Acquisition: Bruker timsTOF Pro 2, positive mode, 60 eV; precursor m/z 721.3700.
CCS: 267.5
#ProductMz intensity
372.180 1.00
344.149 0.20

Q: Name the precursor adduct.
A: [2M+Na]+
Q: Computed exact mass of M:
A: 349.1903
Q: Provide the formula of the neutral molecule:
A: C20H23N5O
Q: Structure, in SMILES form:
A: Cc1cc(C)n2nc(CC(=O)NCC3(c4ccccc4)CCC3)nc2n1
